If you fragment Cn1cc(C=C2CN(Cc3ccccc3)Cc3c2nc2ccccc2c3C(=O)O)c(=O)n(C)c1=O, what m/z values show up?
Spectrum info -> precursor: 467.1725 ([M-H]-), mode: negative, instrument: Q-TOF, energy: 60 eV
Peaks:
strong (>30%): 217.0767 274.0988 [C17H12N3O-]
medium (5-30%): 317.1057 [C18H13N4O2-] 331.1195 [C19H15N4O2-]
weak (<5%): 82.0302 98.0614 301.0852
CCS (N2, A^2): 218.8
